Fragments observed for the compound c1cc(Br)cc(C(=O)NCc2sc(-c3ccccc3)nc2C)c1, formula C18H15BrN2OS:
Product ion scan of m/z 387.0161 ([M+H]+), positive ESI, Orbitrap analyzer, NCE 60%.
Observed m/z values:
high [30-100%]: 85.011 / 121.011 / 182.944 [C7H4BrO+] / 188.053 [C11H10NS+] | mid [5-30%]: 44.979 / 73.011 / 104.049 [C7H6N+] / 176.053 [C10H10NS+] / 189.061 [C11H11NS+] | low [0-5%]: 172.960
